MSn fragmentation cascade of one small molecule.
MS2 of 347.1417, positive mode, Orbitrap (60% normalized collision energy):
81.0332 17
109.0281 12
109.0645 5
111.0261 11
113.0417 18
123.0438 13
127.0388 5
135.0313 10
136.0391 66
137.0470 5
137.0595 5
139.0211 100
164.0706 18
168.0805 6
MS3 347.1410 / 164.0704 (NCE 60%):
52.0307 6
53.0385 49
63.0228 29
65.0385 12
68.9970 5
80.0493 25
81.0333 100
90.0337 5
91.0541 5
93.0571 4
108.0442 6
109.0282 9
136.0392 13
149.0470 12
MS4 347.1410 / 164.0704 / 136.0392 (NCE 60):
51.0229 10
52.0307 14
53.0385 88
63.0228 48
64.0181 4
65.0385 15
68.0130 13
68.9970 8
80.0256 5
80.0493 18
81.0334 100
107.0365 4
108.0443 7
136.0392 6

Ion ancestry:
C18H23N2O3S+, minus C9H13NOS gives C9H10NO2+, minus C2H4 gives C7H6NO2+
Which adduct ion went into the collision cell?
[M+H]+
Formula:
C18H22N2O3S
Annotation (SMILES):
CCOc1ccc(C=NNC(=O)c2csc(C)c2C)c(OCC)c1
